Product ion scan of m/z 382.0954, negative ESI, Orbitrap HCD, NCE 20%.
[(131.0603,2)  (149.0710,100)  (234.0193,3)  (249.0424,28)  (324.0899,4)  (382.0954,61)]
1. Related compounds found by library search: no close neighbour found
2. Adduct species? [M-H]-
3. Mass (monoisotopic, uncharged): 383.1037
4. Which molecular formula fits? C20H18ClN3O3
5. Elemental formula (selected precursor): C20H17ClN3O3-
6. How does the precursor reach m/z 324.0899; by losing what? C2H2O2
7. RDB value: 13
8. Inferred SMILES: COc1ccc(-c2ccc(C=NNC(=O)CNc3ccccc3)o2)cc1Cl
